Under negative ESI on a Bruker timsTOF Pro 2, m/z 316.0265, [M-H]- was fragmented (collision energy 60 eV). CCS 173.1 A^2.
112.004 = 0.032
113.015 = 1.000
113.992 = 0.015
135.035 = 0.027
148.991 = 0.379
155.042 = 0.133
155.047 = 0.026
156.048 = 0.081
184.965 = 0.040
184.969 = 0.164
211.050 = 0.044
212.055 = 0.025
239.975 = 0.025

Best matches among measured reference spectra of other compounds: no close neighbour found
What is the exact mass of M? 317.0334
Candidate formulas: C12H13Cl2N3O3 (+1.2 ppm), C11H13ClN3O4P (+1.8 ppm), C19H8FNOS (+8.6 ppm); 72 CHNOPSFCl formulas within 10 ppm
Molecular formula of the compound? C12H13Cl2N3O3
Give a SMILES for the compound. COCC(O)CNc1nc(-c2cc(Cl)cc(Cl)c2)no1
State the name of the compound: 1-{[3-(3,5-dichlorophenyl)-1,2,4-oxadiazol-5-yl]amino}-3-methoxypropan-2-ol
